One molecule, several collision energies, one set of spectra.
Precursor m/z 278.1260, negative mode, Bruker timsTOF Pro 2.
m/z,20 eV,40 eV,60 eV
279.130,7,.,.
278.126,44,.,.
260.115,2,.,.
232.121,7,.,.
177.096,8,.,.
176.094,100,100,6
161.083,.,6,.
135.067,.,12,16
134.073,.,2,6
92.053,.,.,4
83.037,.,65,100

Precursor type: [M-H]-. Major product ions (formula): 176.094 C8H10N5-, 135.067 C6H7N4-. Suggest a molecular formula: C12H17N5O3. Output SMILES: CCCc1cc(NCC(C)(O)C(=O)O)n2ncnc2n1.
